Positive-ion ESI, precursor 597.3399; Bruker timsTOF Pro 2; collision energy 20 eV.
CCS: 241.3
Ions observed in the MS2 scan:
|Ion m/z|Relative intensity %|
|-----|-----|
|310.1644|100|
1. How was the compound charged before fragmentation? [2M+Na]+
2. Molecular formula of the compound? C15H21N5O
3. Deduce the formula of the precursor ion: C30H42N10NaO2+
4. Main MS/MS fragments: 310.1644 C15H21N5NaO+
5. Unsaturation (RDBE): 8
